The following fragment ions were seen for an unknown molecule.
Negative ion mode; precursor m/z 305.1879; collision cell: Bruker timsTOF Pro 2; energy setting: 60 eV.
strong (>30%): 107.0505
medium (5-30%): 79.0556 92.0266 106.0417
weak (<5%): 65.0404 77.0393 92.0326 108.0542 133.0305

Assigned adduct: [M-H]-. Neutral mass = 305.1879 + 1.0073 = 306.1952 Da.
Within 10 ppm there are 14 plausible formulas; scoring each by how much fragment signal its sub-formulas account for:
C17H26N2O3 +2.7 ppm, 99%
C15H23FN6 -5.4 ppm, 95%
C11H27N6O2P +6.1 ppm, 94%
C15H23FN6 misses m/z 133.0305; C17H26N2O3 gets it as C8H5O2-.
Chosen: C17H26N2O3. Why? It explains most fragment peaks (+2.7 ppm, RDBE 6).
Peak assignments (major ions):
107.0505 C7H7O-, loss of C10H18N2O2
106.0417 C7H6O-, loss of C10H19N2O2
92.0266 C6H4O-, loss of C11H21N2O2
79.0556 C6H7-, loss of C11H18N2O3
Annotated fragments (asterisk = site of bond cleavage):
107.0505 *Cc1cccc(O)c1
106.0417 *Cc1cccc(O)c1
92.0266 *c1cccc(O)c1
79.0556 *c1cccc(*)c1
Result: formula C17H26N2O3, SMILES CC1CCN(CC(O)CNC(=O)Cc2cccc(O)c2)CC1
